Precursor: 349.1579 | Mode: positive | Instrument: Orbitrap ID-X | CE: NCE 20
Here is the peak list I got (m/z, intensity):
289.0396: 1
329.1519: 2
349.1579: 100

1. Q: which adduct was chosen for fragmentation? [M+H]+
2. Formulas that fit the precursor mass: C18H24N2O3S (-0.4 ppm), C16H18F2N6O (-1.1 ppm), C16H26FO5P (+1.2 ppm); 34 CHNOPSFCl formulas within 5 ppm
3. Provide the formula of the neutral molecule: C16H18F2N6O
4. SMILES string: CCc1nc(N2CC3CN(c4ncc(F)cn4)CC3C2)[nH]c(=O)c1F
